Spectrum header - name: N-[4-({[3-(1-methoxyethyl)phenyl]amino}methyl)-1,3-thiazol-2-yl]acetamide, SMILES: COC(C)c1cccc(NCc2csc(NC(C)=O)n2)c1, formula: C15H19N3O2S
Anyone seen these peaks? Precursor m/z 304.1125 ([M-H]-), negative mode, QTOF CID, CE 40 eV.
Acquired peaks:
| peak_mz | Intensity | Annotation |
| ---: | ---: | ---: |
| 83.0254 | 83 |  |
| 111.0023 | 12 | C4H3N2S- |
| 118.0667 | 47 | C8H8N- |
| 120.0794 | 3 |  |
| 120.0815 | 4 | C8H10N- |
| 150.0931 | 100 | C9H12NO- |
| 154.0197 | 5 | C6H6N2OS- |
| 175.0855 | 3 |  |
| 228.1132 | 9 |  |
| 304.1127 | 4 | C15H18N3O2S- |
